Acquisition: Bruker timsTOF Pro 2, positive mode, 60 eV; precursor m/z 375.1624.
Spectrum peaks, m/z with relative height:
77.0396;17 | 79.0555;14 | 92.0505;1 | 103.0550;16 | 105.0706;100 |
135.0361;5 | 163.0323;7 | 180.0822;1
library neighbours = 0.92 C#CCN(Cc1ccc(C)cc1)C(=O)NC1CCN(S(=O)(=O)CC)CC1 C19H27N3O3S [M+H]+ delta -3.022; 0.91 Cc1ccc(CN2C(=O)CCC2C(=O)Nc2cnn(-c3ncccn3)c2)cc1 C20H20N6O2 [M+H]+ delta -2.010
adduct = [M+H]+
neutral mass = 374.1543
candidate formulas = C22H19FN4O (+2.2 ppm), C11H21F3N6O5 (+6.9 ppm), C14H20F2N6O4 (+9.9 ppm); 96 CHNOPSFCl formulas within 10 ppm
formula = C22H19FN4O
smiles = Cc1ccccc1CN(Cc1cccnc1)C(=O)c1cc(F)cc2[nH]cnc12
